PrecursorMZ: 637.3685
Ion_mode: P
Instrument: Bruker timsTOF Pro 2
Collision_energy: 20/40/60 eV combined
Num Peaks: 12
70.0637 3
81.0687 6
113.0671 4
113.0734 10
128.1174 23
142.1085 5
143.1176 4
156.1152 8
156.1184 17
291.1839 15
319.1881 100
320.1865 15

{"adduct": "[2M+H]+", "neutral_mass": "318.1804", "formula": "C15H22N6O2", "precursor_ion": "C30H45N12O4+", "fragments": "319.1881 C15H23N6O2+; 143.1176 C7H15N2O+; 142.1085 C5H12N5+; 70.0637 C4H8N+", "groups": "amide, alcohol, secondary amine, benzene ring", "smiles": "CNCC(O)CN(C)C(=O)Cn1nnc(-c2ccc(C)cc2)n1", "name": "N-[2-hydroxy-3-(methylamino)propyl]-N-methyl-2-[5-(4-methylphenyl)-2H-1,2,3,4-tetrazol-2-yl]acetamide"}
